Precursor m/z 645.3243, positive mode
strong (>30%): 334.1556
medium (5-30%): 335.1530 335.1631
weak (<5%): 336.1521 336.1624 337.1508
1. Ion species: [2M+Na]+
2. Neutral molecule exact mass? 311.1667
3. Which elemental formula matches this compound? C15H25N3O2S
4. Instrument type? Bruker timsTOF Pro 2
5. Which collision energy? 20 eV
6. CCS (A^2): 263.4
